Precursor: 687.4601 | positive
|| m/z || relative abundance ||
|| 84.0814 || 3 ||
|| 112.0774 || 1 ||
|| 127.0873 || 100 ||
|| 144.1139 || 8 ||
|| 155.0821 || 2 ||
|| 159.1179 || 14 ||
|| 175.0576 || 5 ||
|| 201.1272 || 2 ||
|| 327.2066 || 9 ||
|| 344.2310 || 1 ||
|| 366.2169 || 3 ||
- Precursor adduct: [2M+H]+
- So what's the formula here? C20H29N3O2
- What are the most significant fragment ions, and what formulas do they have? 327.2066 C20H27N2O2+; 159.1179 C12H15+; 144.1139 C6H14N3O+; 127.0873 C6H11N2O+
- Any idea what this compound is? 4-[2-(4,4-dimethyl-1,2,3,4-tetrahydronaphthalen-1-yl)acetamido]piperidine-1-carboxamide
- Structure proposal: CC1(C)CCC(CC(=O)NC2CCN(C(N)=O)CC2)c2ccccc21
- Which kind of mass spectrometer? Bruker timsTOF Pro 2
- Collision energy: 60 eV
- CCS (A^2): 262.3
